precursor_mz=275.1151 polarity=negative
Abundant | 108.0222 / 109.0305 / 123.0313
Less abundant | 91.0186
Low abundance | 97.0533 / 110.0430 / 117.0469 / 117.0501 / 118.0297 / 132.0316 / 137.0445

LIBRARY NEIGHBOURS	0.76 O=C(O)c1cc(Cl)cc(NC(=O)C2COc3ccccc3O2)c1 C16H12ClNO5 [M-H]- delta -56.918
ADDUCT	[M-H]-
FORMULA	C13H16N4O3
FRAGMENTS	123.0313 C4H3N4O-; 109.0305 C6H5O2-; 108.0222 C4H2N3O-; 91.0186 C6H3O-
GROUPS	amide; benzene ring
SMILES	c1ccc(OCC)c(OCC(=O)Nc2n[nH]c(C)n2)c1
NAME	2-(2-ethoxyphenoxy)-N-(5-methyl-1H-1,2,4-triazol-3-yl)acetamide
INSTRUMENT	Bruker timsTOF Pro 2
COLLISION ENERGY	60 eV
CCS	165.7
